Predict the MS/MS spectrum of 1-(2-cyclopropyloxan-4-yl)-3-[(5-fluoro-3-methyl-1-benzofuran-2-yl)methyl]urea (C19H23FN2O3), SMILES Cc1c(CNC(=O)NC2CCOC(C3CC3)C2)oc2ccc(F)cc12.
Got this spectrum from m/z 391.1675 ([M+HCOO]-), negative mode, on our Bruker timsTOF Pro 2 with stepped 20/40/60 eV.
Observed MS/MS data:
121.0447;3 149.0385;3 151.0560;80 178.0677;84 345.1628;100 391.1673;21
